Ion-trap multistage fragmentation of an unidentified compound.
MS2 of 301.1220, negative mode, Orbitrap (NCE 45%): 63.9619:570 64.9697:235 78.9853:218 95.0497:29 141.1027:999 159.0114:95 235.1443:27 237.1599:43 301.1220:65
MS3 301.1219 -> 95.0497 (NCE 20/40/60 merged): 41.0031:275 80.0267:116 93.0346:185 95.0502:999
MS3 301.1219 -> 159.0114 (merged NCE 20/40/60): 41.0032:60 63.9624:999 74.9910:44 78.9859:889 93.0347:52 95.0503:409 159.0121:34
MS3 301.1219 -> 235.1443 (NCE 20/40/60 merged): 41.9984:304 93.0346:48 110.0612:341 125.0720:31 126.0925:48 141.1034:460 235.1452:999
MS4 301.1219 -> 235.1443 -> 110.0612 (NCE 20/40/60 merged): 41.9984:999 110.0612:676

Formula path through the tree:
C13H21N2O4S- -(C7H14N2O3S)-> C6H7O-
C13H21N2O4S- -(C7H14N2O)-> C6H7O3S-
C13H21N2O4S- -(H2O2S)-> C13H19N2O2- -(C7H11NO)-> C6H8NO-
{"adduct": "[M-H]-", "formula": "C13H22N2O4S", "name": "N'-[2-(1,1-dioxidotetrahydro-3-thienyl)acetyl]cyclohexanecarbohydrazide", "smiles": "O=C(CC1CCS(=O)(=O)C1)NNC(=O)C1CCCCC1"}
